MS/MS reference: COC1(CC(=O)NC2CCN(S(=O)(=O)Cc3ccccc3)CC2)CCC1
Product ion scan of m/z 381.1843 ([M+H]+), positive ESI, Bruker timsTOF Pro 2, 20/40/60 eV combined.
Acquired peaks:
    m/z (Th)        I (%)        label
======================================
      82.065            5       C5H8N+
      84.081            6      C5H10N+
      91.054          100        C7H7+
     127.085            3    C6H11N2O+
     174.128            4
     217.134            7
     285.197           16
     349.159           39 C18H25N2O3S+
     351.158            3
     381.184            7 C19H29N2O4S+
CCS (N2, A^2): 186.9
